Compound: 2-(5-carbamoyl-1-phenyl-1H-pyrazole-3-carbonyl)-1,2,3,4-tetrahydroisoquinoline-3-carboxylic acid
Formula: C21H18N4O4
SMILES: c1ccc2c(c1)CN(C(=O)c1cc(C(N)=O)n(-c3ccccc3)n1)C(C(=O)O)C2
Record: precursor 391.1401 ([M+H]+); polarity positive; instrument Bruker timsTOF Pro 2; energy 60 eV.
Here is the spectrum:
77.039:18 C6H5+
89.038:10 C7H5+
116.050:84 C8H6N+
130.065:18 C9H8N+
132.081:15 C9H10N+
142.053:34 C9H6N2+
143.060:35 C9H7N2+
171.056:100 C10H7N2O+
214.062:94 C11H8N3O2+
